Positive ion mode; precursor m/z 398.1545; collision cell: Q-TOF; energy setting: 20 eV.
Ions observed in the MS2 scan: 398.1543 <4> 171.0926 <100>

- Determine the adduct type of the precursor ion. [M+H]+
- Exact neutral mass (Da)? 397.1460
- Formulas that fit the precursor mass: C26H20FNO2 (-1.5 ppm), C21H23N3O3S (+3.0 ppm), C18H27N3O3S2 (-5.4 ppm); 119 CHNOPSFCl formulas within 10 ppm
- So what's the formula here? C21H23N3O3S
- Substructures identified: sulfonamide; benzene ring; pyrazole
- Connectivity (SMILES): CC(NS(=O)(=O)CCc1ccc2c(c1)CCO2)c1ccccc1-n1cccn1
- Identify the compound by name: 2-(2,3-dihydro-1-benzofuran-5-yl)-N-{1-[2-(1H-pyrazol-1-yl)phenyl]ethyl}ethane-1-sulfonamide
